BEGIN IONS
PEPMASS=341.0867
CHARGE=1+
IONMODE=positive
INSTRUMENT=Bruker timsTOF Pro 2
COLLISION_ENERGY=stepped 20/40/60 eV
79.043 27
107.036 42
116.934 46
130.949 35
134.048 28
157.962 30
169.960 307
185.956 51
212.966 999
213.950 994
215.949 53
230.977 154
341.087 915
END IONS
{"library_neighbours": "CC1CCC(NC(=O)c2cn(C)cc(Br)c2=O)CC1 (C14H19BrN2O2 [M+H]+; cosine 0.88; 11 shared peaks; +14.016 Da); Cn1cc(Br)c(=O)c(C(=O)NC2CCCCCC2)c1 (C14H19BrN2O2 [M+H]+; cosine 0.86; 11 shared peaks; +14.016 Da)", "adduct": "[M+H]+", "formula": "C15H21BrN2O2", "rdbe": "6", "smiles": "Cn1cc(Br)c(=O)c(C(=O)NCC(C)(C)C2CCC2)c1"}
